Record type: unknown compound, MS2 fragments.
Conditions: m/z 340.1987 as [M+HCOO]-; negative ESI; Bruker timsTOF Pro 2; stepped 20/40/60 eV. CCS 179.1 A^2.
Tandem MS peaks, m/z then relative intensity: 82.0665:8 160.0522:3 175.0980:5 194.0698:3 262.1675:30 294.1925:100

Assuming [M+HCOO]-, what neutral mass results? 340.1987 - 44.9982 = 295.2005 Da.
There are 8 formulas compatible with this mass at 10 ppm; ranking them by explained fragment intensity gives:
C14H25N5O2 -1.1 ppm, 98%
C11H26FN5O3 -5.0 ppm, 98%
C12H30N3O3P -6.7 ppm, 98%
C14H30FNO2S +8.0 ppm, 96%
C9H26ClN9 +1.8 ppm, 95%
Fragment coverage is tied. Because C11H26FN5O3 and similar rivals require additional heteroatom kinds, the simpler C14H25N5O2 is chosen (-1.1 ppm; RDBE 5).
Explained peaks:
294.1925 C14H24N5O2-, loss of formic acid from the adduct (CH2O2)
262.1675 C13H20N5O-, loss of C2H6O3
82.0665 C5H8N-, loss of C10H18N4O4
Fragment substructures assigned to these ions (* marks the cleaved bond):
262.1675 *CC1(C(=O)NC)CCCN1Cc1c(C)nnn1CC
These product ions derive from CCn1nnc(C)c1CN1CCCC1(COC)C(=O)NC, molecular formula C14H25N5O2.
